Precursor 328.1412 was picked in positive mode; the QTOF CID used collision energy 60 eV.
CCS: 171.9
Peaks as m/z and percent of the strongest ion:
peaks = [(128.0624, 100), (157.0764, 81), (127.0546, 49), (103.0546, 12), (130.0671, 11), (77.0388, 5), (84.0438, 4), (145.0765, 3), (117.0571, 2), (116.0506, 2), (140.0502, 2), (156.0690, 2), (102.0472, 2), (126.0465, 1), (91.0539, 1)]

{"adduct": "[M+H]+", "formula": "C16H17N5O3", "smiles": "c1cn[nH]c1-c1ccc(CNC(=O)CCC2NC(=O)NC2=O)cc1"}
